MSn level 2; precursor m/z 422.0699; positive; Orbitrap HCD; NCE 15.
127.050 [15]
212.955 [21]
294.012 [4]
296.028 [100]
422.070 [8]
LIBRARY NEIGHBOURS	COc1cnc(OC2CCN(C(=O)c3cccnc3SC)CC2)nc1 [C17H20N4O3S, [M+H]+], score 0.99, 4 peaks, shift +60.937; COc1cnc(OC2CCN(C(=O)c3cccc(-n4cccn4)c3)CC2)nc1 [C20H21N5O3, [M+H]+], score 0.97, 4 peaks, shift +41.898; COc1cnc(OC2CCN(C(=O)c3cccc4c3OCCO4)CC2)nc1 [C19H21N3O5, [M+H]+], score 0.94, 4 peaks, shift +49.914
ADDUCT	[M+H]+
FORMULA	C18H20BrN3O4
PRECURSOR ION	C18H21BrN3O4+
SMILES	COc1cnc(OC2CCN(C(=O)c3cc(OC)ccc3Br)CC2)nc1
